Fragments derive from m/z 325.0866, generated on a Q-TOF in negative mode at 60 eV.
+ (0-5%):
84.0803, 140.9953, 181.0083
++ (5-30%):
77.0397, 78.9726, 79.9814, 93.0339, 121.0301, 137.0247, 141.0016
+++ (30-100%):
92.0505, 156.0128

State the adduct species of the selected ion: [M-H]-
Formula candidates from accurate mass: C14H18N2O5S (+0.7 ppm), C14H15F5O3 (-0.8 ppm), C10H17F2N4O4P (-5.1 ppm), C13H21F2O3PS (+6.6 ppm); 79 CHNOPSFCl formulas within 10 ppm
Which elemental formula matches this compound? C14H18N2O5S
What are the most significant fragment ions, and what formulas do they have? 156.0128 C6H6NO2S-, 141.0016 C6H5O2S-, 121.0301 C7H5O2-, 93.0339 C6H5O-, 92.0505 C6H6N-, 79.9814 H2NO2S-, 78.9726 HNO2S-, 77.0397 C6H5-
Output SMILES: CCC1CC1NC(=O)CNS(=O)(=O)c1ccc(C(=O)O)cc1
